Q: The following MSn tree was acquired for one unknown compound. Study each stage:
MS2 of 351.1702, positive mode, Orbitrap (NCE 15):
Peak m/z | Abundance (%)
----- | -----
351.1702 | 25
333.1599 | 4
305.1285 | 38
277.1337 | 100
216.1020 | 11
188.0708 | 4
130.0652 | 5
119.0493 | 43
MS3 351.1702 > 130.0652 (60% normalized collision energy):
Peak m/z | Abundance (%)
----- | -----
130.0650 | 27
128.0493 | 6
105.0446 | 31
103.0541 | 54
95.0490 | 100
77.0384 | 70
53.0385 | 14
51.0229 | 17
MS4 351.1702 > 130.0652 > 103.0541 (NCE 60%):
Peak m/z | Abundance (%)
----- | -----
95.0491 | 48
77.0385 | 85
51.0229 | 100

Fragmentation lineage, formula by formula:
C21H23N2O3+ -(C12H15NO3)-> C9H8N+ -(CHN)-> C8H7+
Precursor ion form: [M+H]+. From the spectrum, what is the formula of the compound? C21H22N2O3. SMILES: CCOC(=O)C(Cc1c[nH]c2ccccc12)NC(=O)c1ccc(C)cc1.
